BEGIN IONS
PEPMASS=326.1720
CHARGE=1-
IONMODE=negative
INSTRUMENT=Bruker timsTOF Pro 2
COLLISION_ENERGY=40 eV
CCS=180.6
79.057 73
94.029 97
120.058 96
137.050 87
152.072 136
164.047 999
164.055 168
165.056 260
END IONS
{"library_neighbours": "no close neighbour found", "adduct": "[M+HCOO]-", "neutral_mass": "281.1739", "formula": "C14H23N3O3", "rdbe": "5", "groups": "amide; alcohol; pyrazole", "smiles": "CCOC1CC(O)(CNC(=O)c2cnn(C)c2)C1(C)C"}
